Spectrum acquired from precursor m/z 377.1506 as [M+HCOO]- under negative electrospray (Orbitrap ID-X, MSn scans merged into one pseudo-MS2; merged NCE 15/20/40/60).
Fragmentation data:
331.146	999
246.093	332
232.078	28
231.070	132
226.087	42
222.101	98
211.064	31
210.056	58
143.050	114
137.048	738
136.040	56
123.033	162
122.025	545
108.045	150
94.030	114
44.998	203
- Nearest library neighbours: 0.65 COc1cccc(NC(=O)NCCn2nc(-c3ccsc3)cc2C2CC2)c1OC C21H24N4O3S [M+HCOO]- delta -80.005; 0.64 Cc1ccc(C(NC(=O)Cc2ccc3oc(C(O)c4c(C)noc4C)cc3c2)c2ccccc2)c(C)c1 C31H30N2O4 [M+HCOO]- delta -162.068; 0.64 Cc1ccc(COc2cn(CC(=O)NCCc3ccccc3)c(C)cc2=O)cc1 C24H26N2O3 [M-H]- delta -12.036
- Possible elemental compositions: C14H25F4O2P (-1.3 ppm), C13H24N4O4S (+1.7 ppm), C8H19F3N8O3 (-2.5 ppm), C12H26ClFN2O5 (+2.9 ppm), C18H21FN2O3 (-3.7 ppm); 25 CHNOPSFCl formulas within 5 ppm
- Suggest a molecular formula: C18H21FN2O3
- Main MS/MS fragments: 331.146 C18H20FN2O3-, 246.093 C14H13FNO2-, 231.070 C13H10FNO2-, 137.048 C7H7NO2-, 123.033 C6H5NO2-, 122.025 C6H4NO2-, 108.045 C6H6NO-, 94.030 C5H4NO-
- Calculate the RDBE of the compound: 9
- Which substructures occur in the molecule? amide, benzene ring, pyridine, aryl fluoride
- Structure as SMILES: Cc1cc(=O)c(OCc2ccccc2F)cn1CC(=O)NC(C)C
